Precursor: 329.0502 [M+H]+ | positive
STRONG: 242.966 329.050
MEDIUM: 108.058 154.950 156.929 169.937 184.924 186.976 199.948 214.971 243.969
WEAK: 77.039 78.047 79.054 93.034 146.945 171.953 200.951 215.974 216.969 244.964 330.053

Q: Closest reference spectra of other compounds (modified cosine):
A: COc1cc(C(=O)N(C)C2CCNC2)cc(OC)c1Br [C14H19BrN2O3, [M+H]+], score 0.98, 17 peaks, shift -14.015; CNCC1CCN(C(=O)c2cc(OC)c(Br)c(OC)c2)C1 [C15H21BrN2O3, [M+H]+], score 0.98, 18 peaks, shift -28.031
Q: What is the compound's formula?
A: C13H17BrN2O3
Q: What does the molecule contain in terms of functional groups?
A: amide; methoxy; primary amine; benzene ring; pyrrolidine; aryl bromide
Q: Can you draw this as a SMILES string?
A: COc1cc(C(=O)N2CCC(N)C2)cc(OC)c1Br
Q: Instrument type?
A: Bruker timsTOF Pro 2
Q: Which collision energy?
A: 20/40/60 eV combined
Q: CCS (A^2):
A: 169.3
